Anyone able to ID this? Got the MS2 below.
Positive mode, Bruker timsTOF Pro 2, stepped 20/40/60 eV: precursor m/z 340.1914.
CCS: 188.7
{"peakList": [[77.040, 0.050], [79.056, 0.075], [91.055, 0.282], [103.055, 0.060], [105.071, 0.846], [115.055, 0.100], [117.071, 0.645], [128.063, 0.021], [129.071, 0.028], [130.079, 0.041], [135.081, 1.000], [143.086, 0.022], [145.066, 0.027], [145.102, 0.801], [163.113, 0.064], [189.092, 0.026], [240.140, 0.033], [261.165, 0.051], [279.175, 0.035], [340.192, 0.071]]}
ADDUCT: [M+H]+
DIAGNOSTIC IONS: 91.055 = benzyl/tropylium, 77.040 = phenyl
FORMULA: C21H25NO3
GROUPS: amide; alcohol; benzene ring
SMILES: C1COC(c2ccccc2)C(C(=O)NCc2ccc(CCO)cc2)C1
